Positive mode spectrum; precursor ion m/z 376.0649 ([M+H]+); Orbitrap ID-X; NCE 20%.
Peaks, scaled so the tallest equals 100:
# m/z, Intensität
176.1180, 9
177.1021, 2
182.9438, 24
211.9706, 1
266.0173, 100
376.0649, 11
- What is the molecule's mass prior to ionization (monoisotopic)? 375.0582
- Formula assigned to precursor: C17H19BrN3O2+
- Give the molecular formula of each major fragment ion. 266.0173 C12H13BrNO+, 182.9438 C7H4BrO+, 176.1180 C10H14N3+
- Which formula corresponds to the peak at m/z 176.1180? C10H14N3+
- Which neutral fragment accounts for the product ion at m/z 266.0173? C5H6N2O
- Which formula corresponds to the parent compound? C17H18BrN3O2
- Note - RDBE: 10
- Anyone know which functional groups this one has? amide, benzene ring, pyrrolidine, aryl bromide
- Propose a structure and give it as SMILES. C1C(COc2ccc(C)nn2)CCN1C(=O)c1cccc(Br)c1
